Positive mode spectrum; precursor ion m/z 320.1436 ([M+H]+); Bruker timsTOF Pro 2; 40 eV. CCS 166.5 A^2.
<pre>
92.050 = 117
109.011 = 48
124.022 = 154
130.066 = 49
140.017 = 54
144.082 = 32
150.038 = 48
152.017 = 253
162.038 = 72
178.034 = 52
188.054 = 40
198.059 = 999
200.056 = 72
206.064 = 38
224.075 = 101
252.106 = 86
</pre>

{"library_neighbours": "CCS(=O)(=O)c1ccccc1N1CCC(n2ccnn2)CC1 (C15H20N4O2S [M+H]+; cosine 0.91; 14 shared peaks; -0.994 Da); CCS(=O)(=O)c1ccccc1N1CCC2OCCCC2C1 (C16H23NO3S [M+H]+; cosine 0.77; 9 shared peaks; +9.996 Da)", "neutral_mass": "319.1354", "formula": "C16H21N3O2S", "name": "1-[2-(ethanesulfonyl)phenyl]-4-(1H-imidazol-1-yl)piperidine", "smiles": "CCS(=O)(=O)c1ccccc1N1CCC(n2ccnc2)CC1"}
